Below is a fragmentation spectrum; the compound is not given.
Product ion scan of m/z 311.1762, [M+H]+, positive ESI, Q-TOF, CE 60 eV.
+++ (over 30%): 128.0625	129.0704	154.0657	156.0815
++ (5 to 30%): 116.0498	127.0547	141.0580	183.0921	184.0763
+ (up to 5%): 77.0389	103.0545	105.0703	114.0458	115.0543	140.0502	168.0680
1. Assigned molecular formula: C19H22N2O2
2. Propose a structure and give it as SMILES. Cc1cc(C(=O)N2CCOCC3(CC3)C2)c2nccc(C)c2c1
